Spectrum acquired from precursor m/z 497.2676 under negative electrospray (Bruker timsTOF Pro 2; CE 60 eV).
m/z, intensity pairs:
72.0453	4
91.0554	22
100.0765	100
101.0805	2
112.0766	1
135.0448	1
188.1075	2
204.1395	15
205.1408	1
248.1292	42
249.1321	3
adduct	[2M-H]-
formula	C14H19NO3
groups	carboxylic acid; amide; benzene ring
smiles	CCC(C)C(=O)NCCc1cccc(C(=O)O)c1
